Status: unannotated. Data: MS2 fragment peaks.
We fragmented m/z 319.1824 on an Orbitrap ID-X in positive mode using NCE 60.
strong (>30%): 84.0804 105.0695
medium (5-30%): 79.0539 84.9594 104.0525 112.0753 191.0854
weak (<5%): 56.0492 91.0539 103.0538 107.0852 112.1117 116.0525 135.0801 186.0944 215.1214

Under [M+H]+, neutral M equals 319.1824 - 1.0073 = 318.1751 Da.
Against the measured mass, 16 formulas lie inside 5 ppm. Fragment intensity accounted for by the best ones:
C11H23FN8S +0.3 ppm, 80%
C15H24F2N2O3 -1.2 ppm, 77%
C18H23FN2O2 +2.4 ppm, 79%
C10H22N8O4 -4.0 ppm, 77%
C18H26N2OS -4.6 ppm, 90%
m/z 112.0753: C6H10NO+ (C18H26N2OS); unassigned (C11H23FN8S).
Most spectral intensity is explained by C18H26N2OS; it sits at -4.6 ppm with RDBE 7.
How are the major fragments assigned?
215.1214 C10H19N2OS+, loss of C8H8
186.0944 C9H16NOS+, loss of C9H11N
112.0753 C6H10NO+, loss of C12H17NS
105.0695 C8H9+, loss of C10H18N2OS
104.0525 C4H10NS+, loss of C14H17NO
103.0538 C8H7+, loss of C10H20N2OS
84.0804 C5H10N+, loss of C13H17NOS; tetrahydropyridinium (piperidine type)
79.0539 C6H7+, loss of C12H20N2OS
56.0492 C3H6N+, loss of C15H21NOS
The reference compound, CC(c1ccccc1)N1CCCC(C(=O)N2CCSCC2)C1, has the formula C18H26N2OS.
